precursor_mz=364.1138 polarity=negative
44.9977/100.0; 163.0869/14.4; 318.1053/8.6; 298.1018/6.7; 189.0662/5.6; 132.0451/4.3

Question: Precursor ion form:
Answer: [M+HCOO]-
Question: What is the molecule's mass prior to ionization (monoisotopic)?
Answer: 319.1155
Question: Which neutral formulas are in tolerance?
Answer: C16H18FN3OS (+0.4 ppm), C10H18ClN7O3 (-1.2 ppm), C15H17N3O5 (-3.8 ppm), C11H13F4N7 (-3.9 ppm); 21 CHNOPSFCl formulas within 5 ppm
Question: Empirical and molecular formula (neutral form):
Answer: C16H18FN3OS
Question: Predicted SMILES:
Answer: C(CC(=O)NC1CCN(c2nccs2)C1)c1ccccc1F
Question: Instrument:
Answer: Orbitrap ID-X
Question: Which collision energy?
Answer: 20% (normalized)
